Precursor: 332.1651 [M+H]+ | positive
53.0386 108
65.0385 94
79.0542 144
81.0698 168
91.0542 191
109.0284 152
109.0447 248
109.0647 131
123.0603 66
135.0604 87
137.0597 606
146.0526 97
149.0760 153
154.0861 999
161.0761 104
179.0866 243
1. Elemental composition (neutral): C19H22FNO3
2. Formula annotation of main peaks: 179.0866 C11H12FO+, 154.0861 C8H12NO2+, 137.0597 C8H9O2+, 109.0447 C7H6F+, 91.0542 C7H7+
3. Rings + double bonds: 9
4. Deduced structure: CC(C)c1ccoc1C(=O)NC1(c2cccc(F)c2)CCOCC1
5. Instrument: Orbitrap ID-X, MSn scans merged into one pseudo-MS2
6. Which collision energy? NCE 15/20/40/60 merged
